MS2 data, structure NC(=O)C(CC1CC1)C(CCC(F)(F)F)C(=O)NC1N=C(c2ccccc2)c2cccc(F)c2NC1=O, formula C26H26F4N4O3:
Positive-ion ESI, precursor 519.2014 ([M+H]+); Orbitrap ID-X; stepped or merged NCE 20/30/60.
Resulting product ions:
177.089 21 C9H12F3+
225.083 999 C11H11F2N2O+
252.094 26
253.078 825 C15H10FN2O+
270.104 143
